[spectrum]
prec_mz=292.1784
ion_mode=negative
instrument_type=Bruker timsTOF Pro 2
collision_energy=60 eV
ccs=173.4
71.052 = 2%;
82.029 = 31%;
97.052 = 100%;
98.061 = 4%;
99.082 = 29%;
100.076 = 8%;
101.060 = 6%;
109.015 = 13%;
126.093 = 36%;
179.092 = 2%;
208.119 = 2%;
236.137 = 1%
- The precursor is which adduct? [M-H]-
- What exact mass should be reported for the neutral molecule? 293.1852
- Precursor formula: C14H22N5O2-
- Major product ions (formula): 126.093 C7H12NO-; 109.015 C3HN4O-; 100.076 C5H10NO-; 99.082 C6H11O-; 98.061 C5H8NO-; 97.052 C3H5N4-; 82.029 C4H4NO-
- Looking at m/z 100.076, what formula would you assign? C5H10NO-
- Loss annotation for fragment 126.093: C7H10N4O
- Which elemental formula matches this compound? C14H23N5O2
- What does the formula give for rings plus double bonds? 6
- Functional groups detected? amide, piperidine
- Putative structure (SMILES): CCC(C)C(=O)N1CCCC(C(=O)Nc2ncnn2C)C1
